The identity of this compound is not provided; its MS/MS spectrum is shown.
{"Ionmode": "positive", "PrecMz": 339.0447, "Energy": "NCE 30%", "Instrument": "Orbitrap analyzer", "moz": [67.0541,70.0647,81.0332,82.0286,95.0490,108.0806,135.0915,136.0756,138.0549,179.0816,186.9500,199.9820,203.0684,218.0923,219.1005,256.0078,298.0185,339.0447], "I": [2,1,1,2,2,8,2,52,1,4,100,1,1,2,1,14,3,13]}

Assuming [M+H]+, what neutral mass results? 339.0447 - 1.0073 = 338.0374 Da.
Allowing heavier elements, C13H15BrN4O2 fits at -1.2 ppm (RDBE 8).
Main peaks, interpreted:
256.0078 C9H11BrN3O+, loss of C4H5NO
186.9500 C5H4BrN2O+, loss of C8H12N2O
179.0816 C9H11N2O2+, loss of C4H5BrN2
136.0756 C8H10NO+, loss of C5H6BrN3O
108.0806 C7H10N+, loss of C6H6BrN3O2
Interpreted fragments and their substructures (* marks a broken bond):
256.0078 *C1CCCN1C(=O)c1c(Br)cnn1C
186.9500 *C(=O)c1c(Br)cnn1C
179.0816 *C(=O)N1CCCC1c1cc(C)no1
136.0756 *CCCC(*)c1cc(C)no1
Matched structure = 5-[1-(4-BROMO-1-METHYL-1H-PYRAZOLE-5-CARBONYL)PYRROLIDIN-2-YL]-3-METHYL-1,2-OXAZOLE, C13H15BrN4O2, Cc1cc(C2CCCN2C(=O)c2c(Br)cnn2C)on1
